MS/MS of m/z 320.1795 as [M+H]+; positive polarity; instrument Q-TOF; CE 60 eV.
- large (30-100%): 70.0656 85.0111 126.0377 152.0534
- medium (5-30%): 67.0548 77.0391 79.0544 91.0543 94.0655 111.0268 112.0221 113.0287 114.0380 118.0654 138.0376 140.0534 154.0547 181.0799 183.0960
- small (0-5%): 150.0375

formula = C17H25N3OS
name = 3-(dicyclopropylmethyl)-1-methyl-1-(2-methyl-4,5,6,7-tetrahydro-1,3-benzothiazol-7-yl)urea
smiles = Cc1nc2c(s1)C(N(C)C(=O)NC(C1CC1)C1CC1)CCC2
